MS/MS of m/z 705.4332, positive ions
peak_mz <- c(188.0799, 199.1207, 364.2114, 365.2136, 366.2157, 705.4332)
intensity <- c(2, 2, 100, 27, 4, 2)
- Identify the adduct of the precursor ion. [2M+Na]+
- State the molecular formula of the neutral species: C19H27N5O
- Identify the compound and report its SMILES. N1(c2ccccc2C)CCN(C(=O)Nc2cn(C)nc2C(C)C)CC1
- Putative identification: N-[1-methyl-3-(propan-2-yl)-1H-pyrazol-4-yl]-4-(2-methylphenyl)piperazine-1-carboxamide
- Which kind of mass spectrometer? Bruker timsTOF Pro 2
- Collision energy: 20/40/60 eV combined
- Collision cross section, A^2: 286.1
